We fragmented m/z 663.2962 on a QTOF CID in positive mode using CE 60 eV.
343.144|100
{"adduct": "[2M+Na]+", "formula": "C17H21FN2O3"}
